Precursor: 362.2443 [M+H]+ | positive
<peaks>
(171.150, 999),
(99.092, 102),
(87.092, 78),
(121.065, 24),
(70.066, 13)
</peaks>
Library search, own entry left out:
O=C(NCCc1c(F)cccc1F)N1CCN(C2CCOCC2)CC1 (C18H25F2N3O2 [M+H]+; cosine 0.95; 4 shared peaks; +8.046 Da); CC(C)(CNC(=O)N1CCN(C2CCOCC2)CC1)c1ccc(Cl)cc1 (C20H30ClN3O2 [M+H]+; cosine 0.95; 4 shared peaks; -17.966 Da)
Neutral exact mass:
361.2365
Empirical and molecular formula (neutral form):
C20H31N3O3
Which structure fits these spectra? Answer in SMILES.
COc1cccc(CC(C)NC(=O)N2CCN(C3CCOCC3)CC2)c1
MS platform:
Bruker timsTOF Pro 2
Energy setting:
stepped 20/40/60 eV
Collision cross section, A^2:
182.1
